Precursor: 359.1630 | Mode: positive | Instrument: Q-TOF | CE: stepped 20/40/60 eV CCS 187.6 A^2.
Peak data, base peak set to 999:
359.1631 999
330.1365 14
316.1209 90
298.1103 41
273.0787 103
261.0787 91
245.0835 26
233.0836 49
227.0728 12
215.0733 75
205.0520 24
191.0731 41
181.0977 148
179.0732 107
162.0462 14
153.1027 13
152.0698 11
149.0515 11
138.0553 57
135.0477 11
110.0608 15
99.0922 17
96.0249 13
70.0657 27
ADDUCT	[M+H]+
FORMULA	C17H19FN6O2
SMILES	CN1CC(N2CC(C(=O)Nc3ccn(-c4ncccc4F)n3)CC2=O)C1
